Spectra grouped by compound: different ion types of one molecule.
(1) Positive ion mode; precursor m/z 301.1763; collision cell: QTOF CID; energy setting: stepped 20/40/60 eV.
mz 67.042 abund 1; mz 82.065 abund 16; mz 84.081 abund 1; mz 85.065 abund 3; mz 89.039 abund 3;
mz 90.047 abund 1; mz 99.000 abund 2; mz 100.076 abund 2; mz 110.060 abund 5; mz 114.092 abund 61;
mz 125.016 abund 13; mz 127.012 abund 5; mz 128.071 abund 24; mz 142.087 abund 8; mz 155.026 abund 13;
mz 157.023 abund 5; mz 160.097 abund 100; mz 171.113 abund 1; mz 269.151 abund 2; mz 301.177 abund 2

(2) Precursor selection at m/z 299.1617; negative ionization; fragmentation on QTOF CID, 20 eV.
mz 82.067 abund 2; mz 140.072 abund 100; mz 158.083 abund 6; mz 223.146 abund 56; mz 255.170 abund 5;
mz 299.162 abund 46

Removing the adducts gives 300.1690 from 301.1763 as [M+H]+; 300.1690 from 299.1617 as [M-H]-.
{"formula": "C14H24N2O5", "fragments": "from the [M-H]- precursor, 255.170 C13H23N2O3-, 223.146 C12H19N2O2-, 158.083 C7H12NO3-, 140.072 C7H10NO2-", "smiles": "COCC1(C(=O)O)CCCN1C(=O)CNC(=O)C(C)(C)C", "name": "1-[2-(2,2-dimethylpropanamido)acetyl]-2-(methoxymethyl)pyrrolidine-2-carboxylic acid"}
